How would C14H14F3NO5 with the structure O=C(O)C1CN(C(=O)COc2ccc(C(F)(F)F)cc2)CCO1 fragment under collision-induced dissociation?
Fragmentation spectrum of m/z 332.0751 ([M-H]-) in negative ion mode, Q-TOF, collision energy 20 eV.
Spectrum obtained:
128.071 3 C6H10NO2-
130.051 6 C5H8NO3-
161.022 82 C7H4F3O-
186.053 10 C9H7F3N-
230.080 4 C11H11F3NO-
244.058 12
332.075 100 C14H13F3NO5-
Ion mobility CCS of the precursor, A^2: 169.9
